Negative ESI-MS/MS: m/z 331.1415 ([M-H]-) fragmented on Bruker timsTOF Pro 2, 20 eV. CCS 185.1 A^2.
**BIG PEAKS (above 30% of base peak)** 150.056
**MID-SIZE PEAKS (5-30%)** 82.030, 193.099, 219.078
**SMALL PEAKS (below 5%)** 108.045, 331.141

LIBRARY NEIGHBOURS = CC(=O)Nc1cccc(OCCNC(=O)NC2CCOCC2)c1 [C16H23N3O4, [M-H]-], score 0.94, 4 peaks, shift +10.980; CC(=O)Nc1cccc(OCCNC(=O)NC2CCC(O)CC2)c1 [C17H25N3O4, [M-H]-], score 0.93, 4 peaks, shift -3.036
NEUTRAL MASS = 332.1485
CANDIDATE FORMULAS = C16H20N4O4 (+1.0 ppm), C13H24ClF3N2O2 (+2.8 ppm), C17H16N8 (-3.1 ppm), C16H20F4N2O (-7.2 ppm), C16H25FO4S (+9.1 ppm); 50 CHNOPSFCl formulas within 10 ppm
FORMULA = C16H20N4O4
FRAGMENTS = 219.078 C11H11N2O3-, 193.099 C10H13N2O2-, 150.056 C8H8NO2-, 108.045 C6H6NO-, 82.030 C4H4NO-
NAME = N-{3-[2-({[(5-methyl-1,2-oxazol-3-yl)methyl]carbamoyl}amino)ethoxy]phenyl}acetamide
SMILES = CC(=O)Nc1cccc(OCCNC(=O)NCc2cc(C)on2)c1
